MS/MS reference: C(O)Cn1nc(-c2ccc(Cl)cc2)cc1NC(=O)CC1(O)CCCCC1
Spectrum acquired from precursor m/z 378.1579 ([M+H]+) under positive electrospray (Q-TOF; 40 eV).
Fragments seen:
{238.0749, 100%},
{220.0646, 13%},
{194.0488, 14%},
{185.0958, 5%},
{167.1076, 23%},
{123.0812, 9%},
{99.0809, 3%},
{95.0861, 17%},
{87.0443, 8%},
{81.0702, 4%}
CCS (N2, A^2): 186.1
